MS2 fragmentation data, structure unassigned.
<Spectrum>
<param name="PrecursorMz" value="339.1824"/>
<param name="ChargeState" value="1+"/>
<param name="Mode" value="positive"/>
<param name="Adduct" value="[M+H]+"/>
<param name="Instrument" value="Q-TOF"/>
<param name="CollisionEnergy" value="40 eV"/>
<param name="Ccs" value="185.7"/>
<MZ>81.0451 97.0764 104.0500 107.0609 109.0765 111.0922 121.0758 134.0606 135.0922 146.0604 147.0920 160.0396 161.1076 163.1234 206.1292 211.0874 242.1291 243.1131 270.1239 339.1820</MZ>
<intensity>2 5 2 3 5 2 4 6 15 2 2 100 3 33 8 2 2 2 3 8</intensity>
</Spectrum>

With [M+H]+ as the ion type, we get M = 339.1824 - 1.0073 = 338.1751.
Tolerance 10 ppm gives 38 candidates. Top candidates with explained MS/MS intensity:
C16H23FN4O3 -0.9 ppm, 96%
C19H22N4O2 +2.5 ppm, 100%
C14H23ClN8 +5.0 ppm, 99%
C16H26N4O2S -7.5 ppm, 96%
No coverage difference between C19H22N4O2 and C14H23ClN8 was observed; formula = C19H22N4O2 (+2.5 ppm, RDBE 11).
Diagnostic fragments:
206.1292 C11H16N3O+, loss of C8H7NO
163.1234 C10H15N2+, loss of C9H8N2O2
160.0396 C9H6NO2+, loss of C10H17N3
135.0922 C8H11N2+, loss of C11H12N2O2
134.0606 C8H8NO+, loss of C11H15N3O
121.0758 C7H9N2+, loss of C12H14N2O2
109.0765 C6H9N2+, loss of C13H14N2O2
97.0764 C5H9N2+, loss of C14H14N2O2
Pieces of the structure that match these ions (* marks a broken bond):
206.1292 *C(=O)N1CCCCC1c1nccn1CC
163.1234 *CCCCC(*)c1nccn1CC
160.0396 *C(=O)c1cc2nc(C)ccc2o1
135.0922 *CCC(*)c1nccn1CC
The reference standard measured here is 2-(1-ethyl-1H-imidazol-2-yl)-1-{5-methylfuro[3,2-b]pyridine-2-carbonyl}piperidine, C19H22N4O2, n1c(C)ccc2oc(C(=O)N3CCCCC3c3nccn3CC)cc12.
